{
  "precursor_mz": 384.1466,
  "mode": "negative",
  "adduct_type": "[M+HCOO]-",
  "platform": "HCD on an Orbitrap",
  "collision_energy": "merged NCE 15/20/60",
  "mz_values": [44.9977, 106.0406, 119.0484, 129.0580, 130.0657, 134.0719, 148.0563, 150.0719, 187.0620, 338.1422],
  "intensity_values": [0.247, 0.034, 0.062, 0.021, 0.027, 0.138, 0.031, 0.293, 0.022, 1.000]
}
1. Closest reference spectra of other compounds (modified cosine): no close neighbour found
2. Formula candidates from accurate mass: C15H24F3NO2S (+1.2 ppm), C13H27ClN3O3P (+1.6 ppm), C18H18FN5O (-3.4 ppm), C11H23FN5O4P (+3.6 ppm); 21 CHNOPSFCl formulas within 5 ppm
3. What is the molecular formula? C18H18FN5O
4. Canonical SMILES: Cn1cc(-c2nn(C)cc2C(=O)Nc2ccc(F)c(C3CC3)c2)cn1
